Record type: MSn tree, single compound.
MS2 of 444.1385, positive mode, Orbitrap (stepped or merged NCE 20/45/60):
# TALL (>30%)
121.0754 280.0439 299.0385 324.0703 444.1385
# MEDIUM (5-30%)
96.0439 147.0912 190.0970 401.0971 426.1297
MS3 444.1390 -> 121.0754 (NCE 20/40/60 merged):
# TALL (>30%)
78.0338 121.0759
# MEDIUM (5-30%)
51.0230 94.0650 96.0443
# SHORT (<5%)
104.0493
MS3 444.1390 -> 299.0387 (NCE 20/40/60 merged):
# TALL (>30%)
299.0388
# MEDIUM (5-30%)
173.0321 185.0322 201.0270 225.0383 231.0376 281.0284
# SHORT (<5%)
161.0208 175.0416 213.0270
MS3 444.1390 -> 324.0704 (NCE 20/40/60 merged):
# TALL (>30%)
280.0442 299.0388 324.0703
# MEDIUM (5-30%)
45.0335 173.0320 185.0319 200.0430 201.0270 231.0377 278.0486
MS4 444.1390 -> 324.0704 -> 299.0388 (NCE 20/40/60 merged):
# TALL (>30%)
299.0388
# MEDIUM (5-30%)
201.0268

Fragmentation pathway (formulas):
C20H17F3N7O2+ -(C13H8F3N5O2)-> C7H9N2+
C20H17F3N7O2+ -(C6H12FN3)-> C14H5F2N4O2+
C20H17F3N7O2+ -(C7H8N2)-> C13H9F3N5O2+
Question: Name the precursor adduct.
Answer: [M+H]+
Question: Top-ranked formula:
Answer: C20H16F3N7O2
Question: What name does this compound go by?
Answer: 1-[5-(FURAN-2-YL)-7-(TRIFLUOROMETHYL)-[1,2,4]TRIAZOLO[1,5-A]PYRIMIDINE-2-CARBONYL]-4-(PYRIDIN-2-YL)PIPERAZINE
Question: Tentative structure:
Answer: O=C(c1nc2nc(-c3ccco3)cc(C(F)(F)F)n2n1)N1CCN(c2ccccn2)CC1
